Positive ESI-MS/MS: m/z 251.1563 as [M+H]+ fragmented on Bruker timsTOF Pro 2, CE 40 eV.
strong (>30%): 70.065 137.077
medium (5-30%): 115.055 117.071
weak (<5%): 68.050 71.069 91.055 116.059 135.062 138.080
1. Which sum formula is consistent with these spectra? C14H19FN2O
2. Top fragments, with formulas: 137.077 C9H10F+, 135.062 C9H8F+, 70.065 C4H8N+, 68.050 C4H6N+
3. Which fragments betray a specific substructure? 91.055 = benzyl/tropylium, 70.065 = pyrrolinium (proline/pyrrolidine immonium)
4. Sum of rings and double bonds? 6
5. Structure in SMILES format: Cc1cc(CCNC(=O)C2CCCN2)ccc1F
